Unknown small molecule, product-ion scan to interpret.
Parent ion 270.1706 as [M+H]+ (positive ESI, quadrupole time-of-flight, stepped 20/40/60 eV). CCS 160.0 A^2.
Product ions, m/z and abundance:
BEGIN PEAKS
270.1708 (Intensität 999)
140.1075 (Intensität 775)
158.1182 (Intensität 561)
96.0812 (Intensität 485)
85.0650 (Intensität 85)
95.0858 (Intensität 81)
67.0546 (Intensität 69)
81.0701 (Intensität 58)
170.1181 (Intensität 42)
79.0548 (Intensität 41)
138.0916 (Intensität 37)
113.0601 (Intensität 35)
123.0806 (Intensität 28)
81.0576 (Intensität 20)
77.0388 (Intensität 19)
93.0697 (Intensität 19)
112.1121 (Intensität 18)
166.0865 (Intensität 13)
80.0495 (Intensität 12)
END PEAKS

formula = C14H23NO4
smiles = O=C(O)CCC1CCCN(C(=O)C2CCCOC2)C1
name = 3-[1-(oxane-3-carbonyl)piperidin-3-yl]propanoic acid
